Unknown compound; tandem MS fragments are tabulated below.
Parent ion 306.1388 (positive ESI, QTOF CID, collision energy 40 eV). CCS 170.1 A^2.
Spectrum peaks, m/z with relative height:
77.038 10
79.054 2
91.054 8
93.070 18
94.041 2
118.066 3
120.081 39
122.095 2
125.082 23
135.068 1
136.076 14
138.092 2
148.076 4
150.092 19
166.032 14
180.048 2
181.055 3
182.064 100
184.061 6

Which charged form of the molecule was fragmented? [M+H]+
What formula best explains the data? C14H19N5OS
Structure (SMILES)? C=CCn1c(N)nnc1SCc1ncc(C)c(OC)c1C
